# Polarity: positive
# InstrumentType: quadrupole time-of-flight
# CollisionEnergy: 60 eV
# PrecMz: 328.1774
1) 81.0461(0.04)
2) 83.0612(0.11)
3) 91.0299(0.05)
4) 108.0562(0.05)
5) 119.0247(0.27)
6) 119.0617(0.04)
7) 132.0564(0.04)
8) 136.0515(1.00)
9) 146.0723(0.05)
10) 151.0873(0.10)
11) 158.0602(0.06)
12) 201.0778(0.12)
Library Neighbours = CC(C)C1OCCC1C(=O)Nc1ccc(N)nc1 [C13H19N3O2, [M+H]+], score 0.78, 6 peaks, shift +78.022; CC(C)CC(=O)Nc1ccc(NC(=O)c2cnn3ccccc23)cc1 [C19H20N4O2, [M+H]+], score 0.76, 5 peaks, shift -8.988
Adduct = [M+H]+
Neutral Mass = 327.1695
Formula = C17H21N5O2
Precursor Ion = C17H22N5O2+
Fragments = 201.0778 C10H9N4O+; 136.0515 C6H6N3O+; 119.0247 C6H3N2O+
Smiles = C1(C(=O)Nc2ccc(NC(=O)c3cc(C(C)C)nn3C)cn2)CC1
